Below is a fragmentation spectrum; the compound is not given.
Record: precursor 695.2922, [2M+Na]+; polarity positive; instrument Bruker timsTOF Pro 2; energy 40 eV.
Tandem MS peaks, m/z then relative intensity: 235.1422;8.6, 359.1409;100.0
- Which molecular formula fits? C17H24N2O3S
- SMILES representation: S1CC(C(=O)N2CCN(CC(C)(C)O)CC2)Oc2ccccc21
